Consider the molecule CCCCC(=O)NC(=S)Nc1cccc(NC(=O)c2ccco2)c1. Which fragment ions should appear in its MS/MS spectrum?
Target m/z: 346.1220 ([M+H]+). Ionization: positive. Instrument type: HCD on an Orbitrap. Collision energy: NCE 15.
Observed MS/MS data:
262.066:100
245.039:36
102.091:16
203.082:11
346.123:8
289.066:3
